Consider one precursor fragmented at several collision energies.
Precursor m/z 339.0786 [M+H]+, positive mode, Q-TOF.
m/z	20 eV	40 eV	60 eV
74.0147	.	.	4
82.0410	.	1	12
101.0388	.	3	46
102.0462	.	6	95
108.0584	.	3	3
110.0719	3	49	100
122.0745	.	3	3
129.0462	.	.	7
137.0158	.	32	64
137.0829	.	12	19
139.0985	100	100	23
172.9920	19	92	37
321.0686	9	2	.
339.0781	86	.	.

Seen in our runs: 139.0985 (C6H11N4+) tops the low-energy scan, 110.0719 (C5H8N3+) tops the high-energy scan.
{"fragments": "172.9920 C8H7Cl2+, 139.0985 C6H11N4+, 137.0829 C6H9N4+, 137.0158 C8H6Cl+, 110.0719 C5H8N3+, 102.0462 C8H6+, 101.0388 C8H5+, 82.0410 C3H4N3+", "formula": "C15H16Cl2N4O", "smiles": "CC(C(=O)N1CCC(c2nnc[nH]2)C1)c1ccc(Cl)c(Cl)c1"}
